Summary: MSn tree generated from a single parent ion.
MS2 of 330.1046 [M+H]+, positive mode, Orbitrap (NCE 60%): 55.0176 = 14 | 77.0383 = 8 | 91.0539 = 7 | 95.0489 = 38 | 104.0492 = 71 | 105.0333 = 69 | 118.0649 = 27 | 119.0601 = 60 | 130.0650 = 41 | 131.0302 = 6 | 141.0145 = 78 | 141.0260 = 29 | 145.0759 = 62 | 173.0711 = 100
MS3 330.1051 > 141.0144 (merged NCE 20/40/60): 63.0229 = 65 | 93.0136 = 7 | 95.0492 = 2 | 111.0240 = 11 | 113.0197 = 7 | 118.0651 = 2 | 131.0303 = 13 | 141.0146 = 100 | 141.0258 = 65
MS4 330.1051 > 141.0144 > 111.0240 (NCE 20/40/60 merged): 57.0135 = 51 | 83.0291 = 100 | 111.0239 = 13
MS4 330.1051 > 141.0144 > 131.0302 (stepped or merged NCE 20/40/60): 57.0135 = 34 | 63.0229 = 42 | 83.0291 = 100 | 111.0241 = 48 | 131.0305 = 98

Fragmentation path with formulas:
C17H14F2N3O2+ -(C10H11N3O)-> C7H3F2O+
formula	C17H13F2N3O2
smiles	O=C(NCCc1nnc(-c2ccccc2)o1)c1ccc(F)c(F)c1
